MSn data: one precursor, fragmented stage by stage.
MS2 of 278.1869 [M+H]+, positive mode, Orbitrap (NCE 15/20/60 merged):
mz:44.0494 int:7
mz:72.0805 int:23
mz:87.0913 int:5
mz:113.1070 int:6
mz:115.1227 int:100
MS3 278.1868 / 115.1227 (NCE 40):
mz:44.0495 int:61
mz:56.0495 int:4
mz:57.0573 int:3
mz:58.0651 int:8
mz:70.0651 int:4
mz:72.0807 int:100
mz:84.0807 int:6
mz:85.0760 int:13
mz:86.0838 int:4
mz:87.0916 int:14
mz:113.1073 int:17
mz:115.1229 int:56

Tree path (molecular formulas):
C15H24N3O2+, minus C9H9NO2 gives C6H15N2+
Question: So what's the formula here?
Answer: C15H23N3O2
Question: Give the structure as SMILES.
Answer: CCN1CCN(C(=O)NCCc2ccc(O)cc2)CC1
